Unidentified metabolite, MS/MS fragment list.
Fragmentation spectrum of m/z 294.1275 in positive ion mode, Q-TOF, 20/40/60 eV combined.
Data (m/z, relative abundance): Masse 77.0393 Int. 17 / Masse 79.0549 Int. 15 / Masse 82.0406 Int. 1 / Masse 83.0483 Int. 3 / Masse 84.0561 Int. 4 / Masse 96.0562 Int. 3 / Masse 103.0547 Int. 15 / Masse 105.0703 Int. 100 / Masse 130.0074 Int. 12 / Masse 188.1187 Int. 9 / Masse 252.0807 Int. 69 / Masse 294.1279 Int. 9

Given [M+H]+, one obtains M = 294.1275 - 1.0073 = 293.1202 Da.
28 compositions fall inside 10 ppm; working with C14H19N3O2S (+1.5 ppm; RDBE 7).
Peak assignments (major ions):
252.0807 C11H14N3O2S+, loss of propene (C3H6)
130.0074 C3H4N3OS+, loss of C11H16O
105.0703 C8H9+, loss of C6H11N3O2S
103.0547 C8H7+, loss of C6H13N3O2S
84.0561 C3H6N3+, loss of C11H14O2S
79.0549 C6H7+, loss of C8H13N3O2S
77.0393 C6H5+, loss of C8H15N3O2S; phenyl
Proposed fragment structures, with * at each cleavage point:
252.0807 *n1nccc1NS(=O)(=O)CCc1ccccc1
105.0703 *CCc1ccccc1
103.0547 *CCc1ccccc1
84.0561 *Nc1ccnn1*
Formula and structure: C14H19N3O2S; CC(C)n1nccc1NS(=O)(=O)CCc1ccccc1
